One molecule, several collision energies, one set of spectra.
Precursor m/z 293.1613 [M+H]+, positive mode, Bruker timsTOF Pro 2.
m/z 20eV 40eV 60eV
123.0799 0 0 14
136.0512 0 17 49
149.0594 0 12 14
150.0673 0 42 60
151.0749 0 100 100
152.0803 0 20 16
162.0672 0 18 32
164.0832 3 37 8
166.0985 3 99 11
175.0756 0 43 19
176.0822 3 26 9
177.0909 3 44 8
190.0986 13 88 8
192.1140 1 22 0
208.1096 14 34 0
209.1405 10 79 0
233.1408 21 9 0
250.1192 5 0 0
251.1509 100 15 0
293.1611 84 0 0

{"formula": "C14H20N4O3", "smiles": "COc1ccc(NC(C)=O)c(N2CCN(C(C)=O)CC2)n1"}
